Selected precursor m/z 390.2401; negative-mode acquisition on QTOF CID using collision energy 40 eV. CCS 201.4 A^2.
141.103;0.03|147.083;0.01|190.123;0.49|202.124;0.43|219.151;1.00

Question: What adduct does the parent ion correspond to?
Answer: [M+HCOO]-
Question: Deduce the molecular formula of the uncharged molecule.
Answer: C20H31N3O2
Question: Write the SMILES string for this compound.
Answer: CCc1ccc(C(C)NC(=O)CCNC(=O)NC2CCCCC2)cc1
